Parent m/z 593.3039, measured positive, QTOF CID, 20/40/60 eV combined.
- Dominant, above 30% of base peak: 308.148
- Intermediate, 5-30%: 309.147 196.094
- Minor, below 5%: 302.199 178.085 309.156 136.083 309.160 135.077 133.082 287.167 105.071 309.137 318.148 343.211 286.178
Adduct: [2M+Na]+
Neutral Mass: 285.1576
Formula: C14H23NO5
Smiles: O=C(O)CCN(CC1CCCO1)C(=O)C1CCCOC1
